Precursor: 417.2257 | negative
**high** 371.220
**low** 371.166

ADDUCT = [M+HCOO]-
NEUTRAL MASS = 372.2274
CANDIDATE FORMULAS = C19H28N6O2 (+0.3 ppm), C11H30ClFN10O (-0.4 ppm), C15H33FN2O7 (+0.9 ppm), C24H30F2O (+2.8 ppm); 20 CHNOPSFCl formulas within 5 ppm
FORMULA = C19H28N6O2
FRAGMENTS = 371.220 C19H27N6O2-
SMILES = O=C(Nc1cnc(N2CCNCC2)nc1)C1CC(=O)N(C2CCCCC2)C1
NAME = 1-cyclohexyl-5-oxo-N-[2-(piperazin-1-yl)pyrimidin-5-yl]pyrrolidine-3-carboxamide
INSTRUMENT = Orbitrap ID-X
COLLISION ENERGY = NCE 20
